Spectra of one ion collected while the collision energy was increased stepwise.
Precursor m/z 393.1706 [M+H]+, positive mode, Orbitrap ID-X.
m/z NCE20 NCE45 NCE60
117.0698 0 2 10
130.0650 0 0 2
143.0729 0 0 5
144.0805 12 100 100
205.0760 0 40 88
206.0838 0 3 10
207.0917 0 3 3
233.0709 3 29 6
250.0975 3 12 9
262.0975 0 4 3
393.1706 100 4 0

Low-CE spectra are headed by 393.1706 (C25H21N4O+); high-CE spectra are headed by 144.0805 (C10H10N+).
Which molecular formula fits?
C25H20N4O
Which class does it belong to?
Quinoline carboxamides
Structure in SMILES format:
O=C(NCCc1c[nH]c2ccccc12)c1cc(-c2cccnc2)nc2ccccc12
